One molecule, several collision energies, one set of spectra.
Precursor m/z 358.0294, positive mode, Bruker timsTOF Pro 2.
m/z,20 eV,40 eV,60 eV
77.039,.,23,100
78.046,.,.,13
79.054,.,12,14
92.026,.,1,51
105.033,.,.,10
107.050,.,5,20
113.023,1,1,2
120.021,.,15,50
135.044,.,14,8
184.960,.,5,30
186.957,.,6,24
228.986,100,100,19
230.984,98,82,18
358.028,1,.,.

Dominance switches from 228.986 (C9H10BrO2+) to 77.039 (C6H5+) across the collision energy range.
Q: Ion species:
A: [M+H]+
Q: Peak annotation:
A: 228.986 C9H10BrO2+; 184.960 C7H6BrO+; 135.044 C8H7O2+; 107.050 C7H7O+; 77.039 C6H5+
Q: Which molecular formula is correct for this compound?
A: C14H16BrNO5
Q: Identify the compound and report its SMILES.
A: COc1cc(CNC(=O)C2CC2C(=O)O)cc(Br)c1OC
Q: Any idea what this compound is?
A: 2-{[(3-bromo-4,5-dimethoxyphenyl)methyl]carbamoyl}cyclopropane-1-carboxylic acid
